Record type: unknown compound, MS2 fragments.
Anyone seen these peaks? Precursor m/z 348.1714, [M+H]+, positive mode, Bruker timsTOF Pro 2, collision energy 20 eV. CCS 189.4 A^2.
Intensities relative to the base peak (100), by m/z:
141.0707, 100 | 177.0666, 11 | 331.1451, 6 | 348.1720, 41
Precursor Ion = C21H22N3O2+
Formula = C21H21N3O2
Smiles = CN(Cc1ccc2ccccc2c1)C(=O)c1ccc(CNC(N)=O)cc1
